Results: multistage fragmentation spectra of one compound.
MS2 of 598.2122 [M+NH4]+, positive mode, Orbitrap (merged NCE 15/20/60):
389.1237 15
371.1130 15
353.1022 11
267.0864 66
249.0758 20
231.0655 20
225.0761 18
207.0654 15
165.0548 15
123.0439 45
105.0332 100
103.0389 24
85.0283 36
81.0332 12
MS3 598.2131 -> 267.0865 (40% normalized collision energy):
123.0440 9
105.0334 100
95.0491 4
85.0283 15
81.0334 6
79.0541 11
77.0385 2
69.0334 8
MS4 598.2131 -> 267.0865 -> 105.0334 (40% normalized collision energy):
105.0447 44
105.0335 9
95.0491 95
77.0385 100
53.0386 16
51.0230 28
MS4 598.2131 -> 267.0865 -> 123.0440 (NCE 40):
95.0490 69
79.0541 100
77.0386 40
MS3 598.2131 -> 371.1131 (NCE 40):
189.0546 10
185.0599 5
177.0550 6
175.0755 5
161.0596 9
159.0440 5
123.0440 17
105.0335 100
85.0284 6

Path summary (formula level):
C27H36NO14+ -(C14H21NO8)-> C13H15O6+ -(C6H10O5)-> C7H5O+
C27H36NO14+ -(C14H21NO8)-> C13H15O6+ -(C6H8O4)-> C7H7O2+
C27H36NO14+ -(C7H17NO7)-> C20H19O7+
formula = C27H32O14
class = Organic oxygen compounds > Organooxygen compounds > Carbohydrates and carbohydrate conjugates
smiles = O=C(OCC1OC(Oc2ccc(O)cc2COC(=O)C2(O)C(O)CCC(O)C2O)C(O)C(O)C1O)c1ccccc1
